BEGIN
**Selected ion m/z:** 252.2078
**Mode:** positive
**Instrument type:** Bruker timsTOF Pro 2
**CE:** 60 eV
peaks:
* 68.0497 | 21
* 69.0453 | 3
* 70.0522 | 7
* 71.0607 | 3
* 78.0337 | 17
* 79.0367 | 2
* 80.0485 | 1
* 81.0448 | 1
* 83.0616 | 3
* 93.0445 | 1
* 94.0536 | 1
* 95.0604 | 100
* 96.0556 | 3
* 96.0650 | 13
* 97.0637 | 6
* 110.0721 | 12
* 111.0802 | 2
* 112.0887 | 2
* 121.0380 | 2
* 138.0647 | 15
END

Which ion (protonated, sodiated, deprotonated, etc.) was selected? [M+H]+. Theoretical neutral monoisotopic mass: 251.1998. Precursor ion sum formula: C14H26N3O+. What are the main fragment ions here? 138.0647 C6H8N3O+, 110.0721 C5H8N3+, 97.0637 C6H9O+, 96.0556 C4H6N3+, 95.0604 C5H7N2+, 78.0337 C5H4N+, 68.0497 C4H6N+. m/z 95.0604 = C5H7N2+. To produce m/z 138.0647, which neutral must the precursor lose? C8H18. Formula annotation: C14H25N3O. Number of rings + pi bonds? 4. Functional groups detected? amide, pyrazole. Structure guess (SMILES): CCCCC(CC)CC(=O)Nc1c(C)n[nH]c1C.
